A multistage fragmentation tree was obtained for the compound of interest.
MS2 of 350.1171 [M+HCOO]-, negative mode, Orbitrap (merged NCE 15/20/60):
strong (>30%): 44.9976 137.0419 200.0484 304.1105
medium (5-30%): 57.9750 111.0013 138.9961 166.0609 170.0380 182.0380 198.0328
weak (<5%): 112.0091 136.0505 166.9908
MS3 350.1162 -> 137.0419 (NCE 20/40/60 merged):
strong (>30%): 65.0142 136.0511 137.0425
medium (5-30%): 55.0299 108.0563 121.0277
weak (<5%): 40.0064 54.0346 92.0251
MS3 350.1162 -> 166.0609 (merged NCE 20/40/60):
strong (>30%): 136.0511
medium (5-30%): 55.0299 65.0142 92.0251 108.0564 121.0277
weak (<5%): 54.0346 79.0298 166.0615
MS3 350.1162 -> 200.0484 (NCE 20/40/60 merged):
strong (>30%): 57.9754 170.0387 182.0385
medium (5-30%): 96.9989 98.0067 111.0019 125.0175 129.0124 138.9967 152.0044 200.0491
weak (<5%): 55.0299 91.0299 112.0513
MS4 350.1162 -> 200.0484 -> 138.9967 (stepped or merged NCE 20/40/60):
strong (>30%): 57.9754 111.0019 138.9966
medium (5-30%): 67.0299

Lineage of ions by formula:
C16H20N3O4S- -(C9H12O2S)-> C7H8N3O2-
{"formula": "C15H19N3O2S", "smiles": "CNC(=O)Cn1c(CO)cnc1SCc1ccccc1C"}
